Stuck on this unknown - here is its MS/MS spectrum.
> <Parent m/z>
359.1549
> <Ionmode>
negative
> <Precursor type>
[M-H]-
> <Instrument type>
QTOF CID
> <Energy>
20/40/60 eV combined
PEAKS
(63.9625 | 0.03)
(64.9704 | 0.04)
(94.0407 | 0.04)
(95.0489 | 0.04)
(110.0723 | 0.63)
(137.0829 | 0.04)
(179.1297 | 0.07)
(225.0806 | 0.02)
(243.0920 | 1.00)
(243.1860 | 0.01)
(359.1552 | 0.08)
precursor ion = C18H23N4O2S-
formula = C18H24N4O2S
rdbe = 9
groups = sulfonamide; benzene ring
smiles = CC(C)c1nc2n(n1)CCCC2NS(=O)(=O)C1Cc2ccccc2C1
